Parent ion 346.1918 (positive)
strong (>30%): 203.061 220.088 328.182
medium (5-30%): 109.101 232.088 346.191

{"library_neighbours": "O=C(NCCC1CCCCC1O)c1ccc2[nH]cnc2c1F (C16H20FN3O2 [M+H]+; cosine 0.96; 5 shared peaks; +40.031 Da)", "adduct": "[M+H]+", "candidate_formulas": "C14H25ClFN7 (+0.4 ppm), C19H24FN3O2 (-2.1 ppm), C12H21F2N9O (+2.3 ppm), C12H29FN3O5P (+4.7 ppm); 21 CHNOPSFCl formulas within 5 ppm", "formula": "C19H24FN3O2", "fragments": "328.182 C19H23FN3O+; 232.088 C12H11FN3O+; 220.088 C11H11FN3O+; 203.061 C11H8FN2O+; 109.101 C8H13+", "neutral_losses": "H2O (water) to 328.182", "smiles": "Cn1cc(-c2ccc(F)c(C(=O)NCC3(C)CCCCC3O)c2)cn1", "name": "2-fluoro-N-[(2-hydroxy-1-methylcyclohexyl)methyl]-5-(1-methyl-1H-pyrazol-4-yl)benzamide", "instrument": "Orbitrap ID-X", "collision_energy": "NCE 20"}
